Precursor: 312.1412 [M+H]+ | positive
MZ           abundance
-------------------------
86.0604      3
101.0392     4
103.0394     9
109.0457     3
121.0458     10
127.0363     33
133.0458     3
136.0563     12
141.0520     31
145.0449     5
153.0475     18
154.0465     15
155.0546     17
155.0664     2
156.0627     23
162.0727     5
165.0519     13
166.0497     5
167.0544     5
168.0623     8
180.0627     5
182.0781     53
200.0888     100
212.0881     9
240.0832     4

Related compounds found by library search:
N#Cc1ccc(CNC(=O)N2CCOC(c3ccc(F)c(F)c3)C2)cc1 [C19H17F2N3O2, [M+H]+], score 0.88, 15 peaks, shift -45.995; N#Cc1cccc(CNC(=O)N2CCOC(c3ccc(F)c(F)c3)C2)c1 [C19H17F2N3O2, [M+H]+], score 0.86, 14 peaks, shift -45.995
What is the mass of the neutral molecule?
311.1333
Formulas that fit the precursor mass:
C19H21NOS (-1.5 ppm), C16H19F2NO3 (+2.0 ppm), C11H20ClF2N5O (+4.8 ppm), C9H22FN7S2 (-7.4 ppm), C14H19ClFN5 (+8.4 ppm); 30 CHNOPSFCl formulas within 10 ppm
Formula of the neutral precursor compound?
C16H19F2NO3
Which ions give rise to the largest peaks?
200.0888 C10H12F2NO+, 182.0781 C10H10F2N+, 165.0519 C10H7F2+, 156.0627 C8H8F2N+, 155.0546 C8H7F2N+, 154.0465 C8H6F2N+, 141.0520 C8H7F2+, 127.0363 C7H5F2+
Translate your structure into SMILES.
O=C(COCC1CC1)N1CCOC(c2ccc(F)cc2F)C1
Which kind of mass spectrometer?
Bruker timsTOF Pro 2
Energy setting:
40 eV
Collision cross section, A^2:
170.9
